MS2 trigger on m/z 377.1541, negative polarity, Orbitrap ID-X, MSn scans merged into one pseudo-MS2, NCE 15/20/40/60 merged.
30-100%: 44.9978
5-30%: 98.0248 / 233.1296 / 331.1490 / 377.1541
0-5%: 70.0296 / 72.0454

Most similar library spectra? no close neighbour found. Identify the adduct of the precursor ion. [M+HCOO]-. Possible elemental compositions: C18H24N2O2S (+0.1 ppm), C16H18F2N6 (-0.6 ppm), C16H26FO4P (+1.9 ppm); 28 CHNOPSFCl formulas within 5 ppm. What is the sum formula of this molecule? C18H24N2O2S. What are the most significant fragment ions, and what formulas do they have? 331.1490 C18H23N2O2S-, 233.1296 C13H17N2O2-, 98.0248 C4H4NO2-, 72.0454 C3H6NO-. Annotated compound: 3-{2-hydroxy-2-[(thiophen-3-yl)methyl]propyl}-1-(3-phenylpropyl)urea. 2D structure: CC(O)(CNC(=O)NCCCc1ccccc1)Cc1ccsc1.
